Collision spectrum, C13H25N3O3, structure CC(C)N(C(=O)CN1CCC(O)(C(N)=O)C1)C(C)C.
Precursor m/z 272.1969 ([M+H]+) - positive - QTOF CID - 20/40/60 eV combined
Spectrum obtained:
intense: 125.071 [C6H9N2O+] 143.082 [C6H11N2O2+]
moderate: 98.060 [C5H8NO+] 108.045 [C6H6NO+] 272.197 [C13H26N3O3+]
faint: 80.050 [C5H6N+] 96.045 [C5H6NO+]
